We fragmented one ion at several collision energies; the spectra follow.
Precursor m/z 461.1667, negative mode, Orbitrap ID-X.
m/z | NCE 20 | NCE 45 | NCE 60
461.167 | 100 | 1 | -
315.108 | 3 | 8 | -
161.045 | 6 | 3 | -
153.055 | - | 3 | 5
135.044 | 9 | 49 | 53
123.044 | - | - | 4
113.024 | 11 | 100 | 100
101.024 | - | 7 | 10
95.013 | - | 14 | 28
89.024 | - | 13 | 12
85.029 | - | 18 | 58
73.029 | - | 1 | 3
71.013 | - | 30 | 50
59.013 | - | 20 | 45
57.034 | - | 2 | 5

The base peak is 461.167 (C20H29O12-) when the collision energy is low and 113.024 (C5H5O3-) when it is high.
adduct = [M-H]-
formula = C20H30O12
np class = Shikimates and Phenylpropanoids / Phenylethanoids (C6-C2) / Phenylethanoids
name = Verbasoside
smiles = CC1OC(OC2C(O)C(CO)OC(OCCc3ccc(O)c(O)c3)C2O)C(O)C(O)C1O
reported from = Rehmannia glutinosa, Barleria strigosa and others
